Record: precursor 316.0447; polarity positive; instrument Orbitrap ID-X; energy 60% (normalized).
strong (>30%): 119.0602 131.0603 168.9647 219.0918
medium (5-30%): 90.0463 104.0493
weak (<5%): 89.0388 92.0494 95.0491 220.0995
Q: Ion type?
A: [M+H]+
Q: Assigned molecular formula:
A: C15H14BrN3
Q: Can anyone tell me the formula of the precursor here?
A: C15H15BrN3+
Q: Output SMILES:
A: Brc1ccc(CNCc2nc3ccccc3[nH]2)cc1
